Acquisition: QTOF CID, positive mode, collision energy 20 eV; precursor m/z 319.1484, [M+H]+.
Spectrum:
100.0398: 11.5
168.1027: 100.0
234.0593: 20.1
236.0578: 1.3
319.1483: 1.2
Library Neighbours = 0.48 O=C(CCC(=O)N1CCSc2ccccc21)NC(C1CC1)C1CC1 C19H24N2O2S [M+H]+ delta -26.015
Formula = C17H22N2O2S
Precursor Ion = C17H23N2O2S+
Smiles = O=C(CCC(=O)N1CCSc2ccccc21)NCC1CCC1
